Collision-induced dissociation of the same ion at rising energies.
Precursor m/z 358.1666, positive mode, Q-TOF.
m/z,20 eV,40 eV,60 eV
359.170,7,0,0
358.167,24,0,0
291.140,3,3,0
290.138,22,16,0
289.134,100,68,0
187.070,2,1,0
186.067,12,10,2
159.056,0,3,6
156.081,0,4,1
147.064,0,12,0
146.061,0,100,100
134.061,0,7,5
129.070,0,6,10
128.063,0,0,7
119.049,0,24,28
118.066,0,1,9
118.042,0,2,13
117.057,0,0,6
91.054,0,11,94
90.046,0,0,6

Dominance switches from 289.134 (C19H17N2O+) to 146.061 (C9H8NO+) across the collision energy range.
Which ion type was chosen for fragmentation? [M+H]+. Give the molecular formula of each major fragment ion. 289.134 C19H17N2O+, 186.067 C10H8N3O+, 146.061 C9H8NO+, 119.049 C8H7O+, 91.054 C7H7+. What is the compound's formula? C21H19N5O. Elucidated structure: N#CC1CN(C(=O)c2ccccc2Cn2cncn2)CC1c1ccccc1.
